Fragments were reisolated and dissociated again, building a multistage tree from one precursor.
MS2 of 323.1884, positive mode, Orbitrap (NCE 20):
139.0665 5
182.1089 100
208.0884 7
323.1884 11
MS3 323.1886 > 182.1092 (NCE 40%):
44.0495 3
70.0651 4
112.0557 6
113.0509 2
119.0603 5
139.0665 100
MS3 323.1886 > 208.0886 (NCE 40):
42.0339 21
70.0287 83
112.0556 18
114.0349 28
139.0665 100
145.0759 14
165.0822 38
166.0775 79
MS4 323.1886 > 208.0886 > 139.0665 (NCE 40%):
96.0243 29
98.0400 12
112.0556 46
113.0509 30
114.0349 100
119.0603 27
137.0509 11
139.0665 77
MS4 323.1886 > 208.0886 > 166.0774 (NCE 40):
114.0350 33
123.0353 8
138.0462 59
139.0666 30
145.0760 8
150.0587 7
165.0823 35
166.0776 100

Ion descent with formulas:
C16H24FN4O2+ -(C7H11NO2)-> C9H13FN3+
C16H24FN4O2+ -(C6H13NO)-> C10H11FN3O+ -(C3H3NO)-> C7H8FN2+
C16H24FN4O2+ -(C6H13NO)-> C10H11FN3O+ -(C2H2O)-> C8H9FN3+
{"adduct": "[M+H]+", "formula": "C16H23FN4O2", "smiles": "CC1(CNC(=O)N2CCN(c3ncccc3F)CC2)CCOC1"}
